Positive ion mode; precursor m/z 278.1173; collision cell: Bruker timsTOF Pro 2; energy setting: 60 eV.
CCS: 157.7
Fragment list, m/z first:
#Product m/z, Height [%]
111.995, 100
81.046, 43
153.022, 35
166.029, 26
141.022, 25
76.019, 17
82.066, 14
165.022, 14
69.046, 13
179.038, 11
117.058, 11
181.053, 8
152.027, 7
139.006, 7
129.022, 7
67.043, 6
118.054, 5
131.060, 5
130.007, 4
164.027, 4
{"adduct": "[M+H]+", "neutral_mass": "277.1094", "formula": "C13H16ClN5", "smiles": "Clc1cccnc1N1CCC(NCc2ncc[nH]2)C1"}
